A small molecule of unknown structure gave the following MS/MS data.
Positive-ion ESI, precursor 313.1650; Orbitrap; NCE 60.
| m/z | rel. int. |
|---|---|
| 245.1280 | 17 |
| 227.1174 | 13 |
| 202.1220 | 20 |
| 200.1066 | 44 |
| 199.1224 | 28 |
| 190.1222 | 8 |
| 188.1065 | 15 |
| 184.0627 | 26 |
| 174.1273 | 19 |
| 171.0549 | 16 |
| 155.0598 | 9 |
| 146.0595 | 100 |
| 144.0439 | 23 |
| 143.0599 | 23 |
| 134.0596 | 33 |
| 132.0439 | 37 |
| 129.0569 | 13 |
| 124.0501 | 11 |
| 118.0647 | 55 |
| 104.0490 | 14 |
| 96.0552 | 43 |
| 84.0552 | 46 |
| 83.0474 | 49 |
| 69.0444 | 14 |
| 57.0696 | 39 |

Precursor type [M+H]+; M(neutral) = 313.1650 - 1.0073 = 312.1577 Da.
5 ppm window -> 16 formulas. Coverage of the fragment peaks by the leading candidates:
C12H21ClN8 -0.2 ppm, 61%
C10H17FN10O +2.1 ppm, 94%
C17H20N4O2 -2.9 ppm, 100%
C8H22FN8O2P -3.2 ppm, 75%
Record: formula C17H20N4O2; mass accuracy -2.9 ppm; RDBE 10; chosen by fragment support.
Fragment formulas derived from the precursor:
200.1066 C13H14NO+, loss of C4H7N3O
146.0595 C9H8NO+, loss of C8H13N3O
118.0647 C8H8N+, loss of C9H13N3O2
96.0552 C4H6N3+, loss of C13H15NO2
84.0552 C3H6N3+, loss of C14H15NO2
83.0474 C3H5N3+, loss of C14H16NO2
57.0696 C4H9+, loss of C13H12N4O2; butyl cation
Substructure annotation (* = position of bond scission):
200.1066 *COc1cccc2c1ccn2CC(C)C
118.0647 *c1cccc2c1ccn2*
84.0552 *Nc1ccn[nH]1
83.0474 *Nc1ccn[nH]1
Conclusion: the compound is CC(C)Cn1ccc2c(OCC(=O)Nc3ccn[nH]3)cccc21, formula C17H20N4O2.
